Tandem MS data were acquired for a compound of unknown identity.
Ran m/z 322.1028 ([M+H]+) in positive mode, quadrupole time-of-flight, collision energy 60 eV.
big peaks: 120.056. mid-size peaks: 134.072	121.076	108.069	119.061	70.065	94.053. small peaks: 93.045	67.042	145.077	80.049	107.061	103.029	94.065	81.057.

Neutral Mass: 321.0947
Precursor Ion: C15H17FN3O2S+
Fragments: 134.072 C7H8N3+, 121.076 C7H9N2+, 120.056 C6H6N3+
Diagnostic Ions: 70.065 = pyrrolinium (proline/pyrrolidine immonium)
Formula: C15H16FN3O2S
Rdbe: 9
Groups: aniline nitrogen; sulfonamide; benzene ring; pyridine; pyrrolidine; aryl fluoride
Smiles: O=S(=O)(Nc1cccnc1N1CCCC1)c1cccc(F)c1
